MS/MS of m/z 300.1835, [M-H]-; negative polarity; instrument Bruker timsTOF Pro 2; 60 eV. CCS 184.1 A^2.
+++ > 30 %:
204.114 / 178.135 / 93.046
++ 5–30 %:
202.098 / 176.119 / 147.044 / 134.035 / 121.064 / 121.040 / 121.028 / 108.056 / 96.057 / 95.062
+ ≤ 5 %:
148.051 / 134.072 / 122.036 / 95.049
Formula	C16H23N5O
Smiles	Cc1cc(CC(=O)Nc2cc(C3CCCCCC3)[nH]n2)n[nH]1
